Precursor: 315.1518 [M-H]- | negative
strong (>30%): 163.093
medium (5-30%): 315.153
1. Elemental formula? C18H21FN2O2
2. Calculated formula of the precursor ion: C18H20FN2O2-
3. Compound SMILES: Cc1noc(C)c1CNC(=O)C1(c2cccc(F)c2)CCCC1
4. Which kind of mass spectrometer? Bruker timsTOF Pro 2
5. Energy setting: 20 eV
6. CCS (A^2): 174.3
